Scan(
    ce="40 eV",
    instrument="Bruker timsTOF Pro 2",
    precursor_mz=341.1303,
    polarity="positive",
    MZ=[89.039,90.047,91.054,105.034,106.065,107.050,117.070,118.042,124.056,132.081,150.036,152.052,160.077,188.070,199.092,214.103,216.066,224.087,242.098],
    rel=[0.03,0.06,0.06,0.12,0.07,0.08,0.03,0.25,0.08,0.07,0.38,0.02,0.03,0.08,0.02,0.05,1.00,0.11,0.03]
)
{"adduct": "[M+H]+", "fragments": "216.066 C12H10NO3+, 150.036 C8H5FNO+, 105.034 C7H5O+", "diagnostic_ions": "105.034 = benzoyl, 91.054 = benzyl/tropylium", "formula": "C19H17FN2O3", "rdbe": "12", "name": "4-[(2,5-dioxopyrrolidin-1-yl)methyl]-N-(4-fluoro-2-methylphenyl)benzamide", "smiles": "Cc1cc(F)ccc1NC(=O)c1ccc(CN2C(=O)CCC2=O)cc1"}
